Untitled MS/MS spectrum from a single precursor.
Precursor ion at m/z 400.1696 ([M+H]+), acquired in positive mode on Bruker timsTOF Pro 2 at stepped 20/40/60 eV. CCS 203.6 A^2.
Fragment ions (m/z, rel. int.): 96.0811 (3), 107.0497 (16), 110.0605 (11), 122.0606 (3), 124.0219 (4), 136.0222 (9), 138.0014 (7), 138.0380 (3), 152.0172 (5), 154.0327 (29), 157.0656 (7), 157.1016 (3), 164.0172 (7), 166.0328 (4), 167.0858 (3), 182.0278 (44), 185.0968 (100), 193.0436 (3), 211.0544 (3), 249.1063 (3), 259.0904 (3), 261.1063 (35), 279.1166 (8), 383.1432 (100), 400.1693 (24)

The [M+H]+ assignment implies a neutral mass of 400.1696 - 1.0073 = 399.1623 Da.
10 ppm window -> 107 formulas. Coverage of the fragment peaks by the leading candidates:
C12H27FN7O3PS +1.4 ppm, 97%
C21H25N3O3S +1.7 ppm, 100%
C13H21N9O6 +2.1 ppm, 86%
C11H23F2N9O3S +2.7 ppm, 96%
In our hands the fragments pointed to C21H25N3O3S: +1.7 ppm, RDBE 11.
Interpreting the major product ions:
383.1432 C21H23N2O3S+, loss of ammonia (H3N)
279.1166 C14H19N2O2S+, loss of C7H7NO
261.1063 C14H17N2OS+, loss of C7H9NO2
185.0968 C13H13O+, loss of C8H13N3O2S
182.0278 C8H8NO2S+, loss of C13H18N2O
154.0327 C7H8NOS+, loss of C14H18N2O2
136.0222 C7H6NS+, loss of C14H20N2O3
110.0605 C6H8NO+, loss of C15H18N2O2S
107.0497 C7H7O+, loss of C14H19N3O2S
Substructures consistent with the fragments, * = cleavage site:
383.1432 *C1CC2(CCN(C(=O)c3cnc(C4CCCO4)s3)CC2)Oc2ccccc21
279.1166 *CC1(*)CCN(C(=O)c2cnc(C3CCCO3)s2)CC1
182.0278 *C(=O)c1cnc(C2CCCO2)s1
154.0327 *c1cnc(C2CCCO2)s1
Our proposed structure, NC1CC2(CCN(C(=O)c3cnc(C4CCCO4)s3)CC2)Oc2ccccc21, matches the formula C21H25N3O3S.
